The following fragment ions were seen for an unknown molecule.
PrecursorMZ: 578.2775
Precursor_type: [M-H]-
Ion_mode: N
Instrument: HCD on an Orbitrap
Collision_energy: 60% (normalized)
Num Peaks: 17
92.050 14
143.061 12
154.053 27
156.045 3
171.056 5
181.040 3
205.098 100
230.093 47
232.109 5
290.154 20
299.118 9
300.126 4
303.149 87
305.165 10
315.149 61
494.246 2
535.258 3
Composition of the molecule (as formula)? C34H37N5O4. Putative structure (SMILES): Cc1c(NC(=O)c2ccc(C(C)(C)C)cc2)cccc1-c1cn(C)c(=O)c(Nc2ccc(C(=O)N3CCOCC3)cc2)n1.
